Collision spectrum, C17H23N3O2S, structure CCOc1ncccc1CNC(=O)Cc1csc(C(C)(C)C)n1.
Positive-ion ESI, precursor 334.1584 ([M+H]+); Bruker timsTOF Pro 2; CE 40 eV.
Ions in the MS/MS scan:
78.034 2
80.050 19
92.050 25
98.006 5
108.045 100
136.076 53
154.069 19
182.064 7
Ion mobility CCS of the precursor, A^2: 186.1
